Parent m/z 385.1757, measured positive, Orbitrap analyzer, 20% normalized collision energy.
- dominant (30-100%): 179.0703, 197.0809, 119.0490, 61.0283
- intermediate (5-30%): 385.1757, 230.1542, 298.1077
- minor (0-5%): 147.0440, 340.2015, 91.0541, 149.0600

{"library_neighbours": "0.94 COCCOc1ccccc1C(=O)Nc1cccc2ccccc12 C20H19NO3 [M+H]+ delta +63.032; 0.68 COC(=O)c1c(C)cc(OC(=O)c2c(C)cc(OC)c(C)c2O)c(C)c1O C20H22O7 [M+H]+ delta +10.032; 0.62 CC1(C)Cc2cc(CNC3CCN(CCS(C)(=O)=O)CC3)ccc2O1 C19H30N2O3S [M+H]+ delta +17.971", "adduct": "[M+H]+", "formula": "C21H24N2O5", "fragments": "298.1077 C17H16NO4+; 179.0703 C10H11O3+; 147.0440 C9H7O2+; 119.0490 C8H7O+; 61.0283 C2H5O2+", "neutral_losses": "C4H9NO (morpholine) to 298.1077", "rdbe": "11", "smiles": "COCCOc1ccccc1C(=O)Nc1ccc(C(=O)N2CCOCC2)cc1"}
